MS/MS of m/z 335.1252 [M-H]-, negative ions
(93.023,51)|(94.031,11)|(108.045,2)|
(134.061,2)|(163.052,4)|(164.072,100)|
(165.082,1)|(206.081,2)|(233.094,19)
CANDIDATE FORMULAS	C16H20N2O6 (+1.0 ppm), C10H21F4N4O2P (-4.0 ppm), C15H15F3N6 (+4.3 ppm), C11H21ClF4N4O (-4.5 ppm), C14H25ClF4S (+6.9 ppm); 64 CHNOPSFCl formulas within 10 ppm
FORMULA	C16H20N2O6
FRAGMENTS	233.094 C12H13N2O3-, 164.072 C9H10NO2-, 163.052 C8H7N2O2-, 94.031 C5H4NO-, 93.023 C5H3NO-
SMILES	O=C(O)CC1COCCN1C(=O)c1ccnc(OC2CCOC2)c1
INSTRUMENT	Bruker timsTOF Pro 2
COLLISION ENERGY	40 eV
CCS	178.2
